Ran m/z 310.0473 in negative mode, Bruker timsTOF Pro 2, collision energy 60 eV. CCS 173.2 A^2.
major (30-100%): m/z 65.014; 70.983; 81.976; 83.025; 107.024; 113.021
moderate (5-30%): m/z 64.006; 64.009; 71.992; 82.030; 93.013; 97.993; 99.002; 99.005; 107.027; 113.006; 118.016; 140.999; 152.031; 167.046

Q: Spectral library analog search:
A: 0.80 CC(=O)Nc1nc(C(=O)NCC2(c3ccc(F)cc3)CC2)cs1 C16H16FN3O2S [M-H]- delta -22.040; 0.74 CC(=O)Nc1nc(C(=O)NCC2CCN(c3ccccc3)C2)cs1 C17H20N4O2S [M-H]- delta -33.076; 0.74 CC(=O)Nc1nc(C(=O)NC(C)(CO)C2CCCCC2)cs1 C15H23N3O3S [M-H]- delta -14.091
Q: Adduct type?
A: [M-H]-
Q: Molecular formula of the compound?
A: C13H11F2N3O2S
Q: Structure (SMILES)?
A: CC(=O)Nc1nc(C(=O)NCc2cc(F)cc(F)c2)cs1
